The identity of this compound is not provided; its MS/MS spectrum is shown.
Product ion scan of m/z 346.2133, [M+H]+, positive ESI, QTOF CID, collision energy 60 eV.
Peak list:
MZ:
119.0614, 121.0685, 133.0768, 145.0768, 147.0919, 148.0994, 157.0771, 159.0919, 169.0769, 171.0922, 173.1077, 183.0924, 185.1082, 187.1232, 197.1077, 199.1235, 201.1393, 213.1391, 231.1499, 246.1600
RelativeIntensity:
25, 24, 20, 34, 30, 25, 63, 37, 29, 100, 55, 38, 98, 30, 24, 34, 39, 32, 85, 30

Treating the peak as [M+H]+ leaves a neutral of 346.2133 - 1.0073 = 345.2060 Da.
formula_candidates=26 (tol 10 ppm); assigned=C19H27N3O3; error=+2.3 ppm; rdbe=8
Fragments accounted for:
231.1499 C14H19N2O+, loss of C5H9NO2
185.1082 C12H13N2+, loss of C7H15NO3
173.1077 C11H13N2+, loss of C8H15NO3
171.0922 C11H11N2+, loss of C8H17NO3
157.0771 C10H9N2+, loss of C9H19NO3
Possible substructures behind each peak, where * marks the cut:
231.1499 *CCC(CC*)c1nccc(C2CCOCC2)n1
So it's O=C(OC1CCC1)N1CCC(c2nccc(C3CCOCC3)n2)CC1, which fits C19H27N3O3.
Some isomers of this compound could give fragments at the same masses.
